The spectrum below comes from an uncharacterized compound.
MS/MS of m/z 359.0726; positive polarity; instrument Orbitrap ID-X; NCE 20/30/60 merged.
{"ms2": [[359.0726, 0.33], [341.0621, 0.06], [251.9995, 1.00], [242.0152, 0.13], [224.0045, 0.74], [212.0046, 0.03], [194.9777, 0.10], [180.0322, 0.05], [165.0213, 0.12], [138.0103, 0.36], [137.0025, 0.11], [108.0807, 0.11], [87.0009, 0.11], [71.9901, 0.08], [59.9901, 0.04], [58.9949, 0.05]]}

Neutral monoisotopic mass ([M+H]+): 359.0726 - 1.0073 = 358.0653 Da
Candidates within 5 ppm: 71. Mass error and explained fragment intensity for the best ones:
C16H15N4O2PS 0.0 ppm, 96%
C10H14F3N4O5P -0.2 ppm, 94%
C17H15ClN4OS -0.5 ppm, 100%
C12H12F2N6O3S -1.8 ppm, 100%
C12H18ClF2N2O4P -2.1 ppm, 89%
Coverage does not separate C17H15ClN4OS from C12H12F2N6O3S; the formula is C17H15ClN4OS (-0.5 ppm, RDBE 12).
How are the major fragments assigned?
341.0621 C17H14ClN4S+, loss of water (H2O)
251.9995 C10H7ClN3OS+, loss of C7H9N
224.0045 C9H7ClN3S+, loss of C8H9NO
194.9777 C8H4ClN2S+, loss of C9H12N2O
180.0322 C8H7ClN3+, loss of C9H9NOS
108.0807 C7H10N+, loss of C10H6ClN3OS
71.9901 C2H2NS+, loss of C15H14ClN3O
With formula C17H15ClN4OS, the structure that explains the spectrum is Cc1ccccc1NC(=O)CSc1n[nH]c(-c2ccc(Cl)cc2)n1.
